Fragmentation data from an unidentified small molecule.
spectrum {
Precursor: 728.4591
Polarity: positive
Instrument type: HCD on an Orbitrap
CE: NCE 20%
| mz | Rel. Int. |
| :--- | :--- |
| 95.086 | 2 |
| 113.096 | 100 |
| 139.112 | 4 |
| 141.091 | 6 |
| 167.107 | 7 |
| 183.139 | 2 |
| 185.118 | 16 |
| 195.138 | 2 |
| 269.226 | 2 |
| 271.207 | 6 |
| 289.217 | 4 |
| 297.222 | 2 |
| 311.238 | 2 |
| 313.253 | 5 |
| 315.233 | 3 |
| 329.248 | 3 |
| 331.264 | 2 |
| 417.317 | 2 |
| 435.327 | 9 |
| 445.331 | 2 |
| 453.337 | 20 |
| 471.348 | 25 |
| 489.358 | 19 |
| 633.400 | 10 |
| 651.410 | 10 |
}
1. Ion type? [M+NH4]+
2. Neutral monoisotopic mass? 710.4241
3. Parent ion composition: C38H66NO12+
4. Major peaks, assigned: 489.358 C30H49O5+; 471.348 C30H47O4+; 453.337 C30H45O3+; 185.118 C10H17O3+; 113.096 C7H13O+
5. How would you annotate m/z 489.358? C30H49O5+
6. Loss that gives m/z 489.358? C8H17NO7
7. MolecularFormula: C38H62O12
8. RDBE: 8
9. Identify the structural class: Lipids and lipid-like molecules > Steroids and steroid derivatives > Steroidal glycosides
10. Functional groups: ester; ketone; alcohol; glycoside; steroid-type tetracycle
11. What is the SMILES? CC(=O)OC1CC2(C)C3CC=C4C(CC(OC5OC(CO)C(O)C(O)C5O)C(O)C4(C)C)C3(C)CCC2(C)C1C(C)(O)C(=O)CCC(C)(C)O
